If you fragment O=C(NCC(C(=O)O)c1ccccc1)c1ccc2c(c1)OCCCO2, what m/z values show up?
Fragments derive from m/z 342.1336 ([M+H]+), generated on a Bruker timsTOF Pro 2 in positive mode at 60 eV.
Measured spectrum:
strong (>30%): 177.055 149.024 121.029 137.024 107.013
medium (5-30%): 93.070 77.039 103.054 91.055 149.060 109.029 136.016 121.065
weak (<5%): 81.034
Collision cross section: 181.2
